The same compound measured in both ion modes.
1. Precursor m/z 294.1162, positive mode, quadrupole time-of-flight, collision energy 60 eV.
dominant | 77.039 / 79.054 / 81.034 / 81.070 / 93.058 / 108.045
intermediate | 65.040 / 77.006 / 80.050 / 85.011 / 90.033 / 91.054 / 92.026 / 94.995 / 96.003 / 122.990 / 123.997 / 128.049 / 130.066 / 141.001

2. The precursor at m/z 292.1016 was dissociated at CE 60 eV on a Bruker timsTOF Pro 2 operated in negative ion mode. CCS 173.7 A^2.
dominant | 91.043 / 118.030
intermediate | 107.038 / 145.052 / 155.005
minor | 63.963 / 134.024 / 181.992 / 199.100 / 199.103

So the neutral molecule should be 293.1089 from 294.1162 as [M+H]+, 293.1089 from 292.1016 as [M-H]-.
{"formula": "C15H19NO3S", "fragments": "from the [M-H]- precursor, 155.005 C6H5NO2S-, 145.052 C9H7NO-, 118.030 C7H4NO-, 107.038 C6H5NO-, 91.043 C6H5N-", "smiles": "CCS(=O)(=O)c1ccc(NC(=O)C2CC=CCC2)cc1"}
